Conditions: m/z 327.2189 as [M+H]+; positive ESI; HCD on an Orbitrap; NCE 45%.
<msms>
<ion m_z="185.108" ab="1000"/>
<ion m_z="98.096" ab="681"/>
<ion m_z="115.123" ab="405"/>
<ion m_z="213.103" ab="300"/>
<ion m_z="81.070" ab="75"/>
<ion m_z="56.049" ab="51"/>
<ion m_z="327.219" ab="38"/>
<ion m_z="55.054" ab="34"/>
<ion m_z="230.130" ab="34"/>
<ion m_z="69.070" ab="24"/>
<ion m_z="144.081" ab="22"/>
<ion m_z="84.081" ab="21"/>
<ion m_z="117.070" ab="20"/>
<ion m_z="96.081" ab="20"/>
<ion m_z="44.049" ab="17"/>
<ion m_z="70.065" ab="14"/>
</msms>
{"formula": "C19H26N4O", "groups": "amide, primary amine, benzene ring, pyrrolidine, pyrazole", "smiles": "Cc1cc(C)n(-c2ccc(CC(=O)N3CC(CN)CC3C)cc2)n1"}
